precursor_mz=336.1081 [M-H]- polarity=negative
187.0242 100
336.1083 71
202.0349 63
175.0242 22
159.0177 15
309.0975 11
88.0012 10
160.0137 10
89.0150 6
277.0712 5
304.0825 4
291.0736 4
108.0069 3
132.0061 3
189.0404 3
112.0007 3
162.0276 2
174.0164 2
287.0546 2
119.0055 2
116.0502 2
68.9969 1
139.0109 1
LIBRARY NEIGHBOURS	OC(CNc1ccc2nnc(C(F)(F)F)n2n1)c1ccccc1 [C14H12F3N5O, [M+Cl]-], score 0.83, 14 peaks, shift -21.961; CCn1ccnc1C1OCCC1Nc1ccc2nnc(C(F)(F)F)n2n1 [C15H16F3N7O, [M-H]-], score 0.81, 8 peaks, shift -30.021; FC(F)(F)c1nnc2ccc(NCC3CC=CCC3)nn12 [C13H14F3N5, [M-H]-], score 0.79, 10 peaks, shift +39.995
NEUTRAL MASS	337.1150
FORMULA	C15H14F3N5O
FRAGMENTS	277.0712 C13H8F3N4-; 202.0349 C6H3F3N5-; 187.0242 C6H2F3N4-
GROUPS	methoxy, benzene ring, trifluoromethyl
SMILES	COCc1ccccc1CNc1ccc2nnc(C(F)(F)F)n2n1
INSTRUMENT	Bruker timsTOF Pro 2
COLLISION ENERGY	20/40/60 eV combined
CCS	173.0
